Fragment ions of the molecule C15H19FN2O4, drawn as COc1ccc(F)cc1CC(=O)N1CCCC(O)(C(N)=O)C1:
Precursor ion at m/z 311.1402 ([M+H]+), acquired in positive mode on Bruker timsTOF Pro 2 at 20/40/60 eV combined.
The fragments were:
strong (>30%): 145.0975 109.0451 139.0556 100.0760 311.1405
medium (5-30%): 83.0294 127.0869 110.0540 111.0607 84.0810
weak (<5%): 266.1180 116.0708 82.0653
